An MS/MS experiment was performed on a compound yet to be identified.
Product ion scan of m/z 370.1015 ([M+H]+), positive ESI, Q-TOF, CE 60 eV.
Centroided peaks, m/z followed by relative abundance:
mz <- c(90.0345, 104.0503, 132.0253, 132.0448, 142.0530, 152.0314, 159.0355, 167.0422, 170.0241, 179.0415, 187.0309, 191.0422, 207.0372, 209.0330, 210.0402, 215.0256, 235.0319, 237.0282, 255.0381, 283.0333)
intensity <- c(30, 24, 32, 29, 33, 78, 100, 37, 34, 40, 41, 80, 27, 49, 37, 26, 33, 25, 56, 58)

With [M+H]+ as the ion type, we get M = 370.1015 - 1.0073 = 369.0942.
Entry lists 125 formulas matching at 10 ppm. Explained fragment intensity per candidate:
C11H12FN9O5 -0.9 ppm, 100%
C16H14F3N3O4 +1.6 ppm, 97%
C14H11N9O4 +2.2 ppm, 100%
Product-ion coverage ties C16H14F3N3O4 with C14H11N9O4; formula assigned as C16H14F3N3O4 (+1.6 ppm, RDBE 10).
Identify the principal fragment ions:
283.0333 C12H6F3N2O3+, loss of morpholine (C4H9NO)
255.0381 C11H6F3N2O2+, loss of C5H9NO2
235.0319 C11H5F2N2O2+, loss of C5H10FNO2
210.0402 C10H5F3N2+, loss of C6H10NO4
209.0330 C10H4F3N2+, loss of C6H11NO4
170.0241 C10H4NO2+, loss of C6H11F3N2O2
132.0448 C8H6NO+, loss of C8H9F3N2O3
Here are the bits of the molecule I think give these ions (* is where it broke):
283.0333 *C(=O)c1ccc(-n2ncc(C(=O)O)c2C(F)(F)F)cc1
255.0381 *c1ccc(-n2ncc(C(=O)O)c2C(F)(F)F)cc1
210.0402 *c1ccc(-n2ncc(*)c2C(F)(F)F)cc1
209.0330 *c1ccc(-n2ncc(*)c2C(F)(F)F)cc1
Identified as O=C(O)c1cnn(-c2ccc(C(=O)N3CCOCC3)cc2)c1C(F)(F)F (molecular formula C16H14F3N3O4).
